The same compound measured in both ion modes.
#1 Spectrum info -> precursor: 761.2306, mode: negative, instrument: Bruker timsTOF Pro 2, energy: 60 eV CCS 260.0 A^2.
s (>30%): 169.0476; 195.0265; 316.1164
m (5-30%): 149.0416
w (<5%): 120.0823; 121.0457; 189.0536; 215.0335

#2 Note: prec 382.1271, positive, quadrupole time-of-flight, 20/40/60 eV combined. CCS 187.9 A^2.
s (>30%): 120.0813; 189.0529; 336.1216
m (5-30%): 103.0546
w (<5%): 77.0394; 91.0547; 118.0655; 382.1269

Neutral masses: 381.1189 from 761.2306 as [2M-H]-, 381.1198 from 382.1271 as [M+H]+.
Which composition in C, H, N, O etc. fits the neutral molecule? C19H18F3NO4. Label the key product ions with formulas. from the [2M-H]- precursor, 195.0265 C10H5F2O2-; 169.0476 C9H7F2O-. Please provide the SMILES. CC(C(=O)O)c1cccc(NC(=O)Cc2cccc(OCC(F)(F)F)c2)c1. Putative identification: 2-(3-{2-[3-(2,2,2-trifluoroethoxy)phenyl]acetamido}phenyl)propanoic acid.
